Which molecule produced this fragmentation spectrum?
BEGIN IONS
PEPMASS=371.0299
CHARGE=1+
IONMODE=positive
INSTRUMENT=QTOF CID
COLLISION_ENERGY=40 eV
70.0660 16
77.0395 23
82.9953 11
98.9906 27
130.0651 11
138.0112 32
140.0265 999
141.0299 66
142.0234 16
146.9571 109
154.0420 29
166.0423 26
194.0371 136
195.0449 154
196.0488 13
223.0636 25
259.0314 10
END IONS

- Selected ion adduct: [M+H]+
- Suggest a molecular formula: C15H15ClN2O3S2
- SMILES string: CN(C1CCN(c2ccccc2Cl)C1=O)S(=O)(=O)c1cccs1
